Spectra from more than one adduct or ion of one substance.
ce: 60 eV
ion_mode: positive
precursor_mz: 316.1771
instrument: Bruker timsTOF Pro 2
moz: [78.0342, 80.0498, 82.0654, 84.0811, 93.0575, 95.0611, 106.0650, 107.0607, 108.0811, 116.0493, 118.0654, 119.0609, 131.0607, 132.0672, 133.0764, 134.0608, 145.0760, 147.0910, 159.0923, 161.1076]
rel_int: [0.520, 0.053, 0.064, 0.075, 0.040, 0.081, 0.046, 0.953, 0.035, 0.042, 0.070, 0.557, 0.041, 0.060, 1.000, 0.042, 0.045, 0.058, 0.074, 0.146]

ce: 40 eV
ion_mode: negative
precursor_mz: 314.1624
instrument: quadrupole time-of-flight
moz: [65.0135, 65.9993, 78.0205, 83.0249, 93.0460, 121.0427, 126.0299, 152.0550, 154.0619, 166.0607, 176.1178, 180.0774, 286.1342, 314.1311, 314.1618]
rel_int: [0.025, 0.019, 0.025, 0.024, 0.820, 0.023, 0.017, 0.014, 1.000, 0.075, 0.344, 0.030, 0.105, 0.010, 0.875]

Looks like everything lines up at 315.1698 from 316.1771 as [M+H]+; 315.1697 from 314.1624 as [M-H]- neutral.
formula	C16H21N5O2
fragments	from the [M+H]+ precursor, 161.1076 C10H13N2+; 133.0764 C8H9N2+; 119.0609 C7H7N2+; 107.0607 C6H7N2+; 78.0342 C5H4N+
smiles	CCn1c(=O)cc(N2CCC(CNc3ccccn3)C2)[nH]c1=O
name	3-ethyl-6-(3-{[(pyridin-2-yl)amino]methyl}pyrrolidin-1-yl)-1,2,3,4-tetrahydropyrimidine-2,4-dione
